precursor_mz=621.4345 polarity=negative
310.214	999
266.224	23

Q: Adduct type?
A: [2M-H]-
Q: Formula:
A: C16H29N3O3
Q: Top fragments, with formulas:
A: 310.214 C16H28N3O3-
Q: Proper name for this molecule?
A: 2-(4-{[(3-methylcyclohexyl)carbamoyl]methyl}piperazin-1-yl)propanoic acid
Q: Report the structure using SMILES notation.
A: CC1CCCC(NC(=O)CN2CCN(C(C)C(=O)O)CC2)C1
Q: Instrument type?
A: Bruker timsTOF Pro 2
Q: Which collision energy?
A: 20/40/60 eV combined
Q: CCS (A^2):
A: 252.0
